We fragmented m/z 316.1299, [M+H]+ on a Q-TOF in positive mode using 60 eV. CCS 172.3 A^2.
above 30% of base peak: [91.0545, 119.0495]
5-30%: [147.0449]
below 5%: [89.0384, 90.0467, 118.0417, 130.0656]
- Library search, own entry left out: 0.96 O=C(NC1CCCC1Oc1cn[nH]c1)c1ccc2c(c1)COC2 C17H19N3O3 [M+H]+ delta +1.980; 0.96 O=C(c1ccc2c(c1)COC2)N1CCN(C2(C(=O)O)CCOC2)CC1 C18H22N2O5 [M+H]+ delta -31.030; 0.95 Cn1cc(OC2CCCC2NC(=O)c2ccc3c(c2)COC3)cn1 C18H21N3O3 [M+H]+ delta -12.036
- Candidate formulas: C9H23ClN5O3P (-0.3 ppm), C16H17N3O4 (+2.3 ppm), C13H24ClF2NOS (-2.8 ppm); 44 CHNOPSFCl formulas within 10 ppm
- Elemental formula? C16H17N3O4
- PRECURSOR_FORMULA: C16H18N3O4+
- Groups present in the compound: amide, benzene ring, pyrazole
- Deduced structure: O=C(NC1COCC1Oc1cn[nH]c1)c1ccc2c(c1)COC2
